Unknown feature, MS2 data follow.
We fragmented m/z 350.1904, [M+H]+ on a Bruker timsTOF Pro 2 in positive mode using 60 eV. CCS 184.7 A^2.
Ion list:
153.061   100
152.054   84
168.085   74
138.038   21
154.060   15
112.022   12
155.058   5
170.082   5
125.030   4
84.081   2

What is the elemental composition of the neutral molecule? C18H27N3O2S
Putative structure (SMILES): CC(NC(=O)C1CC(=O)N(CC2CC2)C1)c1nc(C(C)(C)C)cs1
